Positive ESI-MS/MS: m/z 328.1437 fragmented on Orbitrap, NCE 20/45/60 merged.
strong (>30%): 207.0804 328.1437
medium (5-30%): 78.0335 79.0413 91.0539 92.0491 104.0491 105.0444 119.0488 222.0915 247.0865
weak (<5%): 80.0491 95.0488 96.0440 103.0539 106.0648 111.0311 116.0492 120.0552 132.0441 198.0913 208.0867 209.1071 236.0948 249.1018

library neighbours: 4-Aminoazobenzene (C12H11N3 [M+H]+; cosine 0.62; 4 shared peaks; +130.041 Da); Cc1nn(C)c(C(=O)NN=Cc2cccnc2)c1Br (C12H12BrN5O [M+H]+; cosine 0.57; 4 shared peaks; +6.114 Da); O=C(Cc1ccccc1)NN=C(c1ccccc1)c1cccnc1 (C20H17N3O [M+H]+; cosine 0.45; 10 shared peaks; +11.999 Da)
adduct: [M+H]+
formula: C21H17N3O
fragments: 247.0865 C16H11N2O+; 222.0915 C15H12NO+; 207.0804 C15H11O+; 105.0444 C6H5N2+; 104.0491 C7H6N+; 91.0539 C7H7+; 79.0413 C5H5N+; 78.0335 C5H4N+
smiles: c1ccc(C2=NN3C(C2)c2ccccc2OC3c2cccnc2)cc1
